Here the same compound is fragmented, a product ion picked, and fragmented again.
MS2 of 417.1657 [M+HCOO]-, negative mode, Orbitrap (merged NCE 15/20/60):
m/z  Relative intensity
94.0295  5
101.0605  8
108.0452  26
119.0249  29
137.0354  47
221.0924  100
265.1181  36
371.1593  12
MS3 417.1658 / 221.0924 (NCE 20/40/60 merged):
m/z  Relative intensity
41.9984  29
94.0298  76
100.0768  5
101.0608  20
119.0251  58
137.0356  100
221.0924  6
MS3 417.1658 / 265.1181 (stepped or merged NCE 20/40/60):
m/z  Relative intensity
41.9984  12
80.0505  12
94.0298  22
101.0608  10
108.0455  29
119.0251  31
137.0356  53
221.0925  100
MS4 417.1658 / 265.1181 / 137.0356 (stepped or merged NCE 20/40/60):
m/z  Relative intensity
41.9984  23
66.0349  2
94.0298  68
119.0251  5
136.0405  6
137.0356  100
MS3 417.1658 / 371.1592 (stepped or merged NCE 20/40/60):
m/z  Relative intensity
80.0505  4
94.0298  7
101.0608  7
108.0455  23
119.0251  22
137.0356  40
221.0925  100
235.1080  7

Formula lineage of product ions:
C21H25N2O7-, minus C10H12O4 gives C11H13N2O3-
C21H25N2O7-, minus C8H8O3 gives C13H17N2O4-
C21H25N2O7-, minus CH2O2 gives C20H23N2O5-
Question: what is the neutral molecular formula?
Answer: C20H24N2O5
Question: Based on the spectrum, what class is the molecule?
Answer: Organoheterocyclic compounds > Pyridines and derivatives > Pyridinecarboxylic acids and derivatives
Question: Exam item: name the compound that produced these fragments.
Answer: 3-Pyridinecarboxylic acid, 1,4-dihydro-6-(hydroxyphenylmethyl)-1-[2-[(3-methyl-1-oxobutyl)amino]ethyl]-4-oxo-
Question: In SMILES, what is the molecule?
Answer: CC(C)CC(=O)NCCn1cc(C(=O)O)c(=O)cc1C(O)c1ccccc1
